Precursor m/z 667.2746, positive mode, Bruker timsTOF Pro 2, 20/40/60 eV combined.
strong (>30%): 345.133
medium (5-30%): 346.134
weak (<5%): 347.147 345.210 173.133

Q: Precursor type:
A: [2M+Na]+
Q: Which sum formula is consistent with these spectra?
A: C18H18N4O2
Q: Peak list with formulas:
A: 345.133 C18H18N4NaO2+
Q: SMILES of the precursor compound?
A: CCc1ccccc1NC(=O)CNC(=O)c1ccc2[nH]ncc2c1
